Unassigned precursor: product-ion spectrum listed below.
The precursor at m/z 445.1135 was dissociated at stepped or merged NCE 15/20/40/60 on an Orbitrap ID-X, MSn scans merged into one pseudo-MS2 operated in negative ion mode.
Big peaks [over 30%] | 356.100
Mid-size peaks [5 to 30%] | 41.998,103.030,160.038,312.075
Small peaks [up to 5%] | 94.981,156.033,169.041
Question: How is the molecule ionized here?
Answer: [M+HCOO]-
Question: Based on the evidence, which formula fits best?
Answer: C20H15F3N4O2
Question: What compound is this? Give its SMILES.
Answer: C(#N)c1ccc(C2NC(=O)N(c3cccc(C(F)(F)F)c3)C(C)=C2C(C)=O)cn1
